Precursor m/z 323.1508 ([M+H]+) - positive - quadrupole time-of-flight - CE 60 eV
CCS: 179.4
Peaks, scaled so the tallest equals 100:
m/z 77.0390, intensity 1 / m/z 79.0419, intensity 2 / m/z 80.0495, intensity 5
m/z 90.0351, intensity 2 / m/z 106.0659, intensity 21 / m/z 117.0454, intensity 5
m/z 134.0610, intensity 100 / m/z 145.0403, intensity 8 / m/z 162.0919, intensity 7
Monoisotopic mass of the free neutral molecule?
322.1430
PRECURSOR_FORMULA:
C18H19N4O2+
Assignment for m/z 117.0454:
C7H5N2+
Molecular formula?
C18H18N4O2
Substructure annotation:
amide; pyridine; imidazole
Enter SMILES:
O=C(NC1CCCOC1c1ccncc1)c1cn2ccccc2n1
